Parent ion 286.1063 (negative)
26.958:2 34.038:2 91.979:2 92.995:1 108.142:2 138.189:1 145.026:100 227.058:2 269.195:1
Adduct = [M-H]-
Neutral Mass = 287.1133
Formula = C14H16F3NO2
Smiles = O=C(NC1CCCCC1O)c1ccccc1C(F)(F)F
Instrument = Bruker timsTOF Pro 2
Collision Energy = 60 eV
Ccs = 171.2
